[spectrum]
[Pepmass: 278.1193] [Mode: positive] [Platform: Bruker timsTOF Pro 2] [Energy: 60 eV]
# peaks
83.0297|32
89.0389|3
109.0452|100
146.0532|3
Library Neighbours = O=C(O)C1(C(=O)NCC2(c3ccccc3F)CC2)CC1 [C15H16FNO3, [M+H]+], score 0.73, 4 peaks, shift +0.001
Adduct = [M+H]+
Candidate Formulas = C15H16FNO3 (+2.2 ppm), C13H18F3NS (+3.0 ppm), C11H15N7S (+3.8 ppm), C9H17FN5O2P (+5.9 ppm), C10H19N3O4S (+8.6 ppm); 22 CHNOPSFCl formulas within 10 ppm
Formula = C15H16FNO3
Groups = amide, methoxy, benzene ring, furan, aryl fluoride
Smiles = COCc1ccc(C(=O)N(C)Cc2ccc(F)cc2)o1
Name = N-[(4-fluorophenyl)methyl]-5-(methoxymethyl)-N-methylfuran-2-carboxamide
